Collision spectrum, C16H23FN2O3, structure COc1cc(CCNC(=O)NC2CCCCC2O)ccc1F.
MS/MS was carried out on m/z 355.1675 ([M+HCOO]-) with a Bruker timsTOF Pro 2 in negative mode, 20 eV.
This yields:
140.0696	123
157.0967	999	C7H13N2O2-
309.1609	186	C16H22FN2O3-
CCS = 182.9
